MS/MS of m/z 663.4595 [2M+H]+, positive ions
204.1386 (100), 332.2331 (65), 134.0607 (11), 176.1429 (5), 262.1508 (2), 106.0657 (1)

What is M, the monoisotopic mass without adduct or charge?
331.2260
What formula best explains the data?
C19H29N3O2
Key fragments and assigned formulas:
332.2331 C19H30N3O2+; 204.1386 C13H18NO+; 176.1429 C12H18N+; 134.0607 C8H8NO+
Inferred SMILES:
Cc1c(NC(C)C(C)C)cccc1C(=O)NC1CCC(=O)N(C)C1
Which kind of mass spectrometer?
Bruker timsTOF Pro 2
Collision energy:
stepped 20/40/60 eV
CCS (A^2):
262.5
